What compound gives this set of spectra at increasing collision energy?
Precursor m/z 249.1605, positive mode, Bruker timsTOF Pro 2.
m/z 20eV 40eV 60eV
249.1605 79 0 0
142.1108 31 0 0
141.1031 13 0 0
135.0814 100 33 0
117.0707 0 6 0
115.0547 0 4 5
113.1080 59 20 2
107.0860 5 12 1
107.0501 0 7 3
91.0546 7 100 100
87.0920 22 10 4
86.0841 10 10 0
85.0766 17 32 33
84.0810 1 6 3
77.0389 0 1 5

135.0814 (C9H11O+) is most intense at low collision energy but is overtaken by 91.0546 (C7H7+) at high collision energy.
Q: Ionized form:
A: [M+H]+
Q: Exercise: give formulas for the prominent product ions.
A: 142.1108 C7H14N2O+; 141.1031 C7H13N2O+; 135.0814 C9H11O+; 113.1080 C6H13N2+; 107.0860 C8H11+; 91.0546 C7H7+; 87.0920 C4H11N2+; 85.0766 C4H9N2+
Q: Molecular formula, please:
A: C14H20N2O2
Q: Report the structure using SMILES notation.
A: Cc1ccccc1OC(C)C(=O)N1CCNCC1
Q: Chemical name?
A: 2-(2-methylphenoxy)-1-(piperazin-1-yl)propan-1-one
